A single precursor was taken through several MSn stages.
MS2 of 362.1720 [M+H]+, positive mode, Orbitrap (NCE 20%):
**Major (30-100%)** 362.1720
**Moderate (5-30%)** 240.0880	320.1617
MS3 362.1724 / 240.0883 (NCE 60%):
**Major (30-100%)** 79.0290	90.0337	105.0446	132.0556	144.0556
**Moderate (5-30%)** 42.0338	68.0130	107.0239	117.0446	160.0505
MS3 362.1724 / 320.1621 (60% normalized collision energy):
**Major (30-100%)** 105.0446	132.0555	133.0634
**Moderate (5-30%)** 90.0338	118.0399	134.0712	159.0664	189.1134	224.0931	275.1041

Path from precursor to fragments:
C19H20N7O+, minus C7H10N2 gives C12H10N5O+
C19H20N7O+, minus C2H2O gives C17H18N7+
Chemical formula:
C19H19N7O
Propose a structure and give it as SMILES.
CCn1cc(C2CC(=O)Nc3c2c(C)nn3-c2nc3ccccc3[nH]2)cn1
Chemical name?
1-(1H-1,3-BENZODIAZOL-2-YL)-4-(1-ETHYL-1H-PYRAZOL-4-YL)-3-METHYL-1H,4H,5H,6H,7H-PYRAZOLO[3,4-B]PYRIDIN-6-ONE
